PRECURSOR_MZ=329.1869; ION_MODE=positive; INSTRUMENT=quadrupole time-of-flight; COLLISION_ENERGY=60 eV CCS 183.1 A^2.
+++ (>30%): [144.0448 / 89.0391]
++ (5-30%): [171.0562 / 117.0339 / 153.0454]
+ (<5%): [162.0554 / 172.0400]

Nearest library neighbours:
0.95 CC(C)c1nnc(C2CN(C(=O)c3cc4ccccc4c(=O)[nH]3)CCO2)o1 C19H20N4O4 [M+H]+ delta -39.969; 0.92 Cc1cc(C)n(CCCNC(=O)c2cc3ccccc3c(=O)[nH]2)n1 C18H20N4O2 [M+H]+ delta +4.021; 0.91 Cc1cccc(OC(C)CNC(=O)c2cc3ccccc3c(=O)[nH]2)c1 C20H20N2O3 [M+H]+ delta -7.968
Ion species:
[M+H]+
From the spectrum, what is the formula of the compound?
C19H24N2O3
Label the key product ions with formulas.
171.0562 C10H7N2O+, 153.0454 C10H5N2+, 144.0448 C9H6NO+
Molecular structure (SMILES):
CC1CCCCC1OCCNC(=O)c1cc2ccccc2c(=O)[nH]1
